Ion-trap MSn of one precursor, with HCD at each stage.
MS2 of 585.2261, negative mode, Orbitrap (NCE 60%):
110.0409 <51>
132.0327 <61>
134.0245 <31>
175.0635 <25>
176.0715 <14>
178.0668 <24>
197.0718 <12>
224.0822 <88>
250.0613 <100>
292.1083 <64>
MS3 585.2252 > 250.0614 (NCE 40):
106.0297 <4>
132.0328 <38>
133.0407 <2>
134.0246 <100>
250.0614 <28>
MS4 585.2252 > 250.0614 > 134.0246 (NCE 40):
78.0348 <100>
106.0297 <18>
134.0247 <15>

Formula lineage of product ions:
C31H30FN6O5- -(C17H22FN3O3)-> C14H8N3O2- -(C7H4N2)-> C7H4NO2-
1. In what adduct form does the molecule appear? [M-H]-
2. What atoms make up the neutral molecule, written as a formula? C31H31FN6O5
3. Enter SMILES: O=C(NCCN1CCOCC1)c1cc2c(Oc3ccc(NC(=O)C4(C(=O)Nc5ccc(F)cc5)CC4)cc3)ccnc2[nH]1
4. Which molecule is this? Tyrosine kinase inhibitor
